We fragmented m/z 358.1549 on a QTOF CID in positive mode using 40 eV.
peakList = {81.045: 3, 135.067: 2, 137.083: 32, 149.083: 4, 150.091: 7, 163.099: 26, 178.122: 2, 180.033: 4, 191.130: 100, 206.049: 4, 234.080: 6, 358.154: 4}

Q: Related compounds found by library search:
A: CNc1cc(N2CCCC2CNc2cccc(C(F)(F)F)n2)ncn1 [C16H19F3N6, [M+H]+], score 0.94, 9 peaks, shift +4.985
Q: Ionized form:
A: [M+H]+
Q: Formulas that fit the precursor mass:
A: C14H29ClFN3S2 (+0.2 ppm), C7H20F5N9S (-1.8 ppm), C17H20ClN7 (+2.1 ppm), C12H25FN3O6P (+3.1 ppm), C10H23N5O9 (-5.5 ppm); 66 CHNOPSFCl formulas within 10 ppm
Q: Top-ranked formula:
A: C17H20ClN7
Q: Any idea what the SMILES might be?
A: CNc1cc(N2CCCC2CNc2nc(C)c(C#N)cc2Cl)ncn1
